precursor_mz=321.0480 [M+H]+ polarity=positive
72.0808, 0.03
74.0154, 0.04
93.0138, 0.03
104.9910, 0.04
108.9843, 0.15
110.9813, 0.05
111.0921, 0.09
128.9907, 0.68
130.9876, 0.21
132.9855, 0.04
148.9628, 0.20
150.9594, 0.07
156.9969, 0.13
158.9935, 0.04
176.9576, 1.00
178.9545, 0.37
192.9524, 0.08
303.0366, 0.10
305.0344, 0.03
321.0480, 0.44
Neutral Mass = 320.0398
Formula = C12H14ClFN2O3S
Neutral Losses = H2O (water) to 303.0366
Diagnostic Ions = 72.0808 = valine immonium
Rdbe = 6
Smiles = N(C1C(=O)NCC1(C)C)S(=O)(=O)c1ccc(F)c(Cl)c1
Name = 3-chloro-N-(4,4-dimethyl-2-oxopyrrolidin-3-yl)-4-fluorobenzene-1-sulfonamide
Instrument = Bruker timsTOF Pro 2
Collision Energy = 20/40/60 eV combined
Ccs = 167.5
